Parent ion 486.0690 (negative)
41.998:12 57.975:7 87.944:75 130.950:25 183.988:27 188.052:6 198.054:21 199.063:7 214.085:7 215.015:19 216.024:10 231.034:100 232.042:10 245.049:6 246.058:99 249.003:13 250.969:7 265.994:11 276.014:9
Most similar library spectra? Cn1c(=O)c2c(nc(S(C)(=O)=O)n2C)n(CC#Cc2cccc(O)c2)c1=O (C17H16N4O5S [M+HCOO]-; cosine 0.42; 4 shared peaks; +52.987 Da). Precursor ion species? [M-H]-. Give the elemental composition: C23H21NO7S2. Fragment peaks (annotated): 41.998 CNO-. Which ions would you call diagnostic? 41.998 = cyanate. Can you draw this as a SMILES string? C1(CC(=O)O)(C(=O)O)CSc2[nH]c(=O)sc2C1c1ccc(OCc2ccccc2)c(OC)c1. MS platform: Orbitrap ID-X. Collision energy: NCE 60.
